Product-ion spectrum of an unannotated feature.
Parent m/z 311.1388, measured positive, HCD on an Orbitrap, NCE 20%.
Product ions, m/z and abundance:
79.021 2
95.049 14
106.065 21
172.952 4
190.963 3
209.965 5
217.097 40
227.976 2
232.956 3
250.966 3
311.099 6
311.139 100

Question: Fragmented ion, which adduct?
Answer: [M+H]+
Question: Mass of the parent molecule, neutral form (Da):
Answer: 310.1317
Question: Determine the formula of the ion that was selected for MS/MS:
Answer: C18H19N2O3+
Question: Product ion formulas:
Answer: 217.097 C12H13N2O2+; 106.065 C7H8N+; 95.049 C6H7O+
Question: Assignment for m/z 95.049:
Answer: C6H7O+
Question: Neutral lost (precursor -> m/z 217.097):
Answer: C6H6O
Question: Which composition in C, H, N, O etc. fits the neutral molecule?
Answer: C18H18N2O3
Question: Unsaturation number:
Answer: 11
Question: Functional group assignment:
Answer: lactam, carbamate, benzene ring
Question: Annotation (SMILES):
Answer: c1ccc(OC(=O)Nc2ccc(N3CCCCC3=O)cc2)cc1
